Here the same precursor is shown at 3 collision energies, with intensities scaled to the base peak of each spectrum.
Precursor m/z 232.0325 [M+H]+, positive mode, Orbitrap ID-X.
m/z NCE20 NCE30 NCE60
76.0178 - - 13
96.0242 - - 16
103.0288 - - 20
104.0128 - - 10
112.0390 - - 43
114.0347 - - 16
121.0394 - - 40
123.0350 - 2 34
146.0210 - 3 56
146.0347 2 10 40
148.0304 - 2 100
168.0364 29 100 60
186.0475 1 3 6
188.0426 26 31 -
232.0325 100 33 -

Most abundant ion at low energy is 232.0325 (C8H5F3N3O2+); at high energy it is 148.0304 (C7H3FN3+).
1. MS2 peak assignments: 188.0426 C7H5F3N3+; 168.0364 C7H4F2N3+; 148.0304 C7H3FN3+; 146.0347 C7H4N3O+; 103.0288 C6H3N2+
2. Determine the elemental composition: C8H4F3N3O2
3. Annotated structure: c1ccn2c(C(=O)O)nnc2c1C(F)(F)F
